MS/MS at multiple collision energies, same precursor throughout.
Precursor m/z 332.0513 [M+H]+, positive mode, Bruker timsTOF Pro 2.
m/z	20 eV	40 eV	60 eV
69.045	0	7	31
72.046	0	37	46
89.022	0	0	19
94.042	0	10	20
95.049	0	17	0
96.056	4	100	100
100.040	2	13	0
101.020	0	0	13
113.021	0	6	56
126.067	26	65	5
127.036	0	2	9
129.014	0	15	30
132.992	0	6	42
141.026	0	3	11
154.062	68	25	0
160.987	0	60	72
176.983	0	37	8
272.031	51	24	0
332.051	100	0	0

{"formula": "C12H11F2N3O4S", "smiles": "COC(=O)Cn1cc(NS(=O)(=O)c2ccc(F)cc2F)cn1"}
